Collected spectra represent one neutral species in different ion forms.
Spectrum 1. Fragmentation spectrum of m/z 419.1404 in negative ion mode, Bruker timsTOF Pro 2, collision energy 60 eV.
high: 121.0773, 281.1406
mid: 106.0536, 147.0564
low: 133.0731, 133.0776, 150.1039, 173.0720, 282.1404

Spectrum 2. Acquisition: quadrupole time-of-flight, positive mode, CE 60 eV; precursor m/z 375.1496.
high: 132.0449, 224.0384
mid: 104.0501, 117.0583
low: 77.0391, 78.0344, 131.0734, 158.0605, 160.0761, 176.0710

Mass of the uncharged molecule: 374.1422 from 419.1404 as [M+HCOO]-, 374.1423 from 375.1496 as [M+H]+.
Proposed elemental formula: C18H22N4O3S. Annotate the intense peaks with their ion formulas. from the [M+HCOO]- precursor, 281.1406 C16H17N4O-, 147.0564 C8H7N2O-, 133.0776 C8H9N2-, 121.0773 C7H9N2-, 106.0536 C6H6N2-. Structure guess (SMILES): O=C(c1ccc(N2CCCS2(=O)=O)cc1)N1CCC(c2ncc[nH]2)CC1. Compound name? 2-{4-[4-(1H-imidazol-2-yl)piperidine-1-carbonyl]phenyl}-1lambda6,2-thiazolidine-1,1-dione.
